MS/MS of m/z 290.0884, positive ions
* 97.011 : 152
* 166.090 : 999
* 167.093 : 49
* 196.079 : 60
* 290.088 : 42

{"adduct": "[M+H]+", "candidate_formulas": "C11H19Cl2F2NO (-0.2 ppm), C12H19NO3S2 (+1.7 ppm), C9H15ClF3N3O2 (+2.2 ppm), C13H7N9 (-4.6 ppm), C10H8FN9O (-8.5 ppm); 36 CHNOPSFCl formulas within 10 ppm", "formula": "C12H19NO3S2", "precursor_ion": "C12H20NO3S2+", "fragments": "196.079 C10H14NOS+, 166.090 C6H16NO2S+, 97.011 C5H5S+", "groups": "amide; sulfone; thiophene", "smiles": "O=C(Cc1cccs1)N(C)C(C)CS(=O)(=O)CC", "instrument": "Bruker timsTOF Pro 2", "collision_energy": "20 eV", "ccs": "160.8"}
